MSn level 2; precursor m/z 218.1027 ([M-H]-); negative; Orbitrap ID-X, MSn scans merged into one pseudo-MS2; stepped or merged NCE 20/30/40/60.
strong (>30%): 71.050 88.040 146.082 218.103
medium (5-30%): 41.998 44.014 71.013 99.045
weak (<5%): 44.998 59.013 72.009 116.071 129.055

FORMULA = C9H17NO5
GROUPS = carboxylic acid, amide, alcohol
SMILES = CC(C)(CO)C(O)C(=O)NCCC(=O)O
NAME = pantothenic acid
